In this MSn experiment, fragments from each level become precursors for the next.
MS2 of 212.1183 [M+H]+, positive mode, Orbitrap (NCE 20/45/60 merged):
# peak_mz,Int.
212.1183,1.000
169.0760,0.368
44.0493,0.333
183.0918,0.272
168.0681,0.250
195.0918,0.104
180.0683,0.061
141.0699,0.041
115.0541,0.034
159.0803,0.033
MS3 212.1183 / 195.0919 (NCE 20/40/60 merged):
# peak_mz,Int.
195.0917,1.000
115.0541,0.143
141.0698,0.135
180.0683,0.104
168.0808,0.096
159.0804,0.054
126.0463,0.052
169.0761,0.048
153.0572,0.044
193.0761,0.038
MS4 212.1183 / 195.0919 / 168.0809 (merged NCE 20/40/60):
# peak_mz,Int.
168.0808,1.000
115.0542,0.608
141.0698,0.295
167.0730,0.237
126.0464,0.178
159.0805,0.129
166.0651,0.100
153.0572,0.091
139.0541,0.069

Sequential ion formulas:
C13H14N3+, minus H3N gives C13H11N2+, minus CHN gives C12H10N+
Formula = C13H13N3
Smiles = c12cc3c(cc1nccn2)C1CNCC3C1
Name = Varenicline
